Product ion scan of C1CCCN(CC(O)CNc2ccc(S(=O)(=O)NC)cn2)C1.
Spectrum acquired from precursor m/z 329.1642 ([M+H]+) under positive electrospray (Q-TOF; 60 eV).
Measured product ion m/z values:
high (above 30% of base peak): 98.096 [C6H12N+] / 106.052 [C6H6N2+] / 131.060 [C8H7N2+] / 133.076 [C8H9N2+] / 150.079 [C8H10N2O+] / 200.049 [C7H10N3O2S+] | mid (5-30%): 70.065 [C4H8N+] / 78.033 [C5H4N+] / 80.050 [C5H6N+] / 94.053 [C5H6N2+] / 96.081 [C6H10N+] / 123.055 / 124.112 [C8H14N+] / 132.067 / 167.082 / 171.023
